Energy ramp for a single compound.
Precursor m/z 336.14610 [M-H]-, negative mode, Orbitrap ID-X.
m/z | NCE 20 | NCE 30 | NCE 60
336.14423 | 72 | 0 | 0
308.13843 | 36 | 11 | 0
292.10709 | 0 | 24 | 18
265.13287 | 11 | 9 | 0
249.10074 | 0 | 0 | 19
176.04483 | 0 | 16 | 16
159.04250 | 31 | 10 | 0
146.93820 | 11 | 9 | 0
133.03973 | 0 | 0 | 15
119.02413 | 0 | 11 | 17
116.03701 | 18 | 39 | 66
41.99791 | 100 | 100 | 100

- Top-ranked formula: C18H19N5O2
- What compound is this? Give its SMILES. CC(C)(C)c1ccc(Oc2nnnn2-c2ccc(C(N)=O)cc2)cc1
